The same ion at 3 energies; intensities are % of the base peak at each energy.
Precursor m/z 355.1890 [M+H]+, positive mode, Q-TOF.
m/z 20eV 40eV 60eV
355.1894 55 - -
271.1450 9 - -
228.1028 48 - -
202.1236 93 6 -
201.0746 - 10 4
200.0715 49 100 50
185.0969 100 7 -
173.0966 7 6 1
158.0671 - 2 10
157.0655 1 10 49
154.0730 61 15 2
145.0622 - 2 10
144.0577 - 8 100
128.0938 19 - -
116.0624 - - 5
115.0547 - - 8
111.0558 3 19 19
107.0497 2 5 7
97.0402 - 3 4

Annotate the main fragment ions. 228.1028 C14H14NO2+; 202.1236 C13H16NO+; 200.0715 C12H10NO2+; 185.0969 C13H13O+; 157.0655 C11H9O+; 154.0730 C5H8N5O+; 128.0938 C4H10N5+; 111.0558 C5H7N2O+
Give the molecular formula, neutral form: C18H22N6O2
Write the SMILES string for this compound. Cn1nnnc1CCNC(=O)N1CCC2(C=Cc3ccccc3O2)CC1
Which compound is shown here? N-[2-(1-methyl-1H-1,2,3,4-tetrazol-5-yl)ethyl]spiro[chromene-2,4'-piperidine]-1'-carboxamide
